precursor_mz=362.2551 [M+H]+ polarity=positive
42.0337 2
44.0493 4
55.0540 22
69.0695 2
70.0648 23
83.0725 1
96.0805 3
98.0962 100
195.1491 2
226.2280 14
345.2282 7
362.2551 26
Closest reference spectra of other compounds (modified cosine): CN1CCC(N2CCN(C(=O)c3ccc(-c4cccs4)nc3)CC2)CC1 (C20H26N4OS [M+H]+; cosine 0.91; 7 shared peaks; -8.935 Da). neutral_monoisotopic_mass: 361.2478. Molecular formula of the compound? C19H31N5O2. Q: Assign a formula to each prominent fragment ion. 345.2282 C19H29N4O2+, 226.2280 C13H28N3+, 98.0962 C6H12N+, 70.0648 C4H8N+, 55.0540 C4H7+. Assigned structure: CN1CCC(N2CCC(CCNC(=O)c3ccc(C(N)=O)[nH]3)CC2)CC1. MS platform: Orbitrap ID-X. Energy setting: NCE 20/30/60 merged.
